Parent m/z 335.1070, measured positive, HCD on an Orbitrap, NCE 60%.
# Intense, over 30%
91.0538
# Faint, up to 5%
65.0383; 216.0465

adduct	[M+H]+
neutral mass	334.1001
candidate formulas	C15H16FN4O2P (+0.7 ppm), C12H21ClF2O6 (+0.8 ppm), C17H14N6S (-1.0 ppm), C9H13ClF2N10 (+4.8 ppm), C19H14F4O (+4.9 ppm); 44 CHNOPSFCl formulas within 5 ppm
formula	C17H14N6S
fragments	91.0538 C7H7+
diagnostic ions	91.0538 = benzyl/tropylium
smiles	c1ccc(CNc2nc(-c3cccc(-n4cnnn4)c3)cs2)cc1
